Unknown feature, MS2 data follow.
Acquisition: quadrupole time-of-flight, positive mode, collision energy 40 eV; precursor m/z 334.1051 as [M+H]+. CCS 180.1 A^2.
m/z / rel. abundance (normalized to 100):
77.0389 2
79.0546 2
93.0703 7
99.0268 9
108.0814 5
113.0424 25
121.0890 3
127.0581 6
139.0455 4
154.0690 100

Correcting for [M+H]+, the parent compound comes out at 334.1051 - 1.0073 = 333.0978 Da.
formula_candidates=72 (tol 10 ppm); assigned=C16H19N3OS2; error=+2.6 ppm; rdbe=9
Going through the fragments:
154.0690 C8H12NS+, loss of C8H8N2OS
139.0455 C7H9NS+, loss of C9H11N2OS
This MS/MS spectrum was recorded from CCc1cc2c(=O)n(Cc3nc(C(C)(C)C)cs3)cnc2s1, which has the formula C16H19N3OS2.
